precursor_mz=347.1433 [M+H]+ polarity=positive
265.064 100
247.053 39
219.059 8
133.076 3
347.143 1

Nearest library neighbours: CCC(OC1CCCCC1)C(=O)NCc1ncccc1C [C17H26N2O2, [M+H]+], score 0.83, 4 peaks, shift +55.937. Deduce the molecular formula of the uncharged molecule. C18H22N2O3S. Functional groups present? carboxylic acid; lactam; thioether; benzene ring. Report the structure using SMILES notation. C1CCCC(N2C(=O)C(CC(=O)O)SC2=Nc2ccc(C)cc2)C1. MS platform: Orbitrap ID-X. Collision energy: 30% (normalized).
